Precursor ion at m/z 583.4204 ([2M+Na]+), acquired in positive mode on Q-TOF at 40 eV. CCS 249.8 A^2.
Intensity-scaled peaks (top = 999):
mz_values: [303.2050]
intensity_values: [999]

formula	C16H28N2O2
